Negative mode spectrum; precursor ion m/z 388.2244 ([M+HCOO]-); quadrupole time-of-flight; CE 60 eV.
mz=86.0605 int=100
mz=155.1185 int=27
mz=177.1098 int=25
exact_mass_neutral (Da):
343.2260
Neutral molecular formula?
C20H29N3O2
The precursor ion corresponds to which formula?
C21H30N3O4-
Assign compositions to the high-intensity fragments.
155.1185 C8H15N2O-; 86.0605 C4H8NO-
Resolved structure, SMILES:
CC(C)C(=O)N1CCN(C(=O)NC2CC(C)(c3ccccc3)C2)CC1
Name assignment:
N-(3-methyl-3-phenylcyclobutyl)-4-(2-methylpropanoyl)piperazine-1-carboxamide
